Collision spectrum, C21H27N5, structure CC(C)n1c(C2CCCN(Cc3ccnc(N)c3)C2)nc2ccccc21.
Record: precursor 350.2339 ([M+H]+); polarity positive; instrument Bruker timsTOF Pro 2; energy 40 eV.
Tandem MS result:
m_z 80.050, height 8, annotation C5H6N+; m_z 107.061, height 43, annotation C6H7N2+; m_z 121.076, height 27, annotation C7H9N2+; m_z 145.076, height 30, annotation C9H9N2+; m_z 150.103, height 100, annotation C8H12N3+; m_z 171.092, height 16, annotation C11H11N2+; m_z 173.107, height 56, annotation C11H13N2+; m_z 176.119, height 29, annotation C10H14N3+; m_z 185.107, height 32, annotation C12H13N2+; m_z 187.123, height 17, annotation C12H15N2+; m_z 202.134, height 13, annotation C12H16N3+; m_z 214.135, height 9, annotation C13H16N3+; m_z 215.154, height 17, annotation C14H19N2+; m_z 306.172, height 12, annotation C18H20N5+; m_z 308.187, height 56, annotation C18H22N5+; m_z 350.234, height 47, annotation C21H28N5+
Collision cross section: 184.4
